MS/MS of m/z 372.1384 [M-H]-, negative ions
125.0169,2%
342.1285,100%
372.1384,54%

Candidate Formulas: C19H23N3O3S (-0.9 ppm), C17H17F2N7O (-1.6 ppm), C22H19N3O3 (+8.1 ppm); 88 CHNOPSFCl formulas within 10 ppm
Formula: C19H23N3O3S
Fragments: 342.1285 C18H20N3O2S-
Rdbe: 10
Smiles: c1ccccc1CN1CCOC(CC(=O)Nc2nc3c(s2)COCC3)C1
Name: 2-(4-benzylmorpholin-2-yl)-N-{4H,6H,7H-pyrano[4,3-d][1,3]thiazol-2-yl}acetamide
Instrument: Bruker timsTOF Pro 2
Collision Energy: 20 eV
Ccs: 194.5
